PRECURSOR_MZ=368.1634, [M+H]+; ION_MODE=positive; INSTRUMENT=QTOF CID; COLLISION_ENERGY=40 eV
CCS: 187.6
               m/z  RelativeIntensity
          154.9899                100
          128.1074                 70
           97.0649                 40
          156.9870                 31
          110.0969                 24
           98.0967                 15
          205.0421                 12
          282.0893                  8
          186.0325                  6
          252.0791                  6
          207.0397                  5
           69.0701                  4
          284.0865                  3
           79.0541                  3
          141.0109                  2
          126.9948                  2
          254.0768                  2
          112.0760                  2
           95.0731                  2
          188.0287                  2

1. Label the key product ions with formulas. 154.9899 C7H4ClO2+; 128.1074 C7H14NO+; 110.0969 C7H12N+; 98.0967 C6H12N+; 97.0649 C6H9O+
2. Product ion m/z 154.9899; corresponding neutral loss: C12H23NO2
3. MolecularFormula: C19H26ClNO4
4. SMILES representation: CN(CC1(O)CCOCC1)C(=O)c1cc(Cl)ccc1OC1CCCC1
